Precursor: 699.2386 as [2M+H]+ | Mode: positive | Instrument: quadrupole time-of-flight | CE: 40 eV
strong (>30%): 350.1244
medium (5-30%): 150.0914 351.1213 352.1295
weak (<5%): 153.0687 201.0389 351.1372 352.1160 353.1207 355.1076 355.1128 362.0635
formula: C18H20FNO3S
precursor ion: C36H41F2N2O6S2+
fragments: 150.0914 C9H12NO+
rdbe: 9
smiles: Cc1cccc(CC(=O)NC(C)c2ccc(S(C)(=O)=O)c(F)c2)c1
